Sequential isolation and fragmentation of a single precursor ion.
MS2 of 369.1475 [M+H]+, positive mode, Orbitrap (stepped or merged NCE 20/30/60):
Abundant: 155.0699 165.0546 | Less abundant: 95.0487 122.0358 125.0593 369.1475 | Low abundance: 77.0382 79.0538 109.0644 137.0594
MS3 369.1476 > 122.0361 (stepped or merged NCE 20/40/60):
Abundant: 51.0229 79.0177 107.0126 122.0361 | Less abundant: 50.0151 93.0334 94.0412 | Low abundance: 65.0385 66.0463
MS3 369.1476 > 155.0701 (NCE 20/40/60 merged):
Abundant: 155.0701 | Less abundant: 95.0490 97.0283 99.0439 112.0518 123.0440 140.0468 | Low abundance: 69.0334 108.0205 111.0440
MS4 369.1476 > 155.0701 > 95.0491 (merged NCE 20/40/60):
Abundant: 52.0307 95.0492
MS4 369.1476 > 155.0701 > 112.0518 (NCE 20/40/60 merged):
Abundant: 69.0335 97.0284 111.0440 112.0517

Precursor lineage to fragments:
C17H25N2O5S+ -(C10H19N2O3S)-> C7H6O2+
{"formula": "C17H24N2O5S", "smiles": "COc1cc(OC)cc(C(=O)N2CCN(C3CCS(=O)(=O)C3)CC2)c1"}
